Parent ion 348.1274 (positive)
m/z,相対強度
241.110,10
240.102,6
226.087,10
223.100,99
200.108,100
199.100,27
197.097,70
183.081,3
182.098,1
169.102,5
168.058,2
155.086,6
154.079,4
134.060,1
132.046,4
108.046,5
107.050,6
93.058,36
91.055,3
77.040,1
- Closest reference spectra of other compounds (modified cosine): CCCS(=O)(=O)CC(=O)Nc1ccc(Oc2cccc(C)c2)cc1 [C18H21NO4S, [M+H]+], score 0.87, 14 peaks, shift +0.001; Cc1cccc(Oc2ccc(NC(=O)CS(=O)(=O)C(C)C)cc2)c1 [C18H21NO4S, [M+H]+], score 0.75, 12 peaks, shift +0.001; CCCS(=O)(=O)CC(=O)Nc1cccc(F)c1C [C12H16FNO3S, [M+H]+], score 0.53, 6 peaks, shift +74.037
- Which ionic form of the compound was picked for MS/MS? [M+H]+
- What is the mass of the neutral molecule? 347.1191
- What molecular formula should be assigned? C18H21NO4S
- Candidate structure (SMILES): c1(NC(=O)CS(=O)(=O)CCC)ccc(Oc2ccc(C)cc2)cc1
- Instrument: Bruker timsTOF Pro 2
- CE: 40 eV
- Collision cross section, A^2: 191.8
